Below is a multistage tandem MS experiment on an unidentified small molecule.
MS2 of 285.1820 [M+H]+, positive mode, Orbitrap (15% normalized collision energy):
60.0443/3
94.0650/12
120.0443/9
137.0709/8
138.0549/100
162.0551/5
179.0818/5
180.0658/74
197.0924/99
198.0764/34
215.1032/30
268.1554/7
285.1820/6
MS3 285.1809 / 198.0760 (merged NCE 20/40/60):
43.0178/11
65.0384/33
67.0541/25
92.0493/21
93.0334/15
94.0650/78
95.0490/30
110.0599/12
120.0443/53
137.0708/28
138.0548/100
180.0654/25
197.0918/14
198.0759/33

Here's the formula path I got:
C14H25N2O4+, minus C5H13N gives C9H12NO4+
Question: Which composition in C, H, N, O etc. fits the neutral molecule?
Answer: C14H24N2O4
Question: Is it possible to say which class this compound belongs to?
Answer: Carboxylic acids and derivatives / Amino acids, peptides, and analogues
Question: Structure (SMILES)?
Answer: CCC(CC)OC1C=C(C(=O)O)CC(N)C1NC(C)=O
Question: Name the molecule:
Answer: Oseltamivir acid
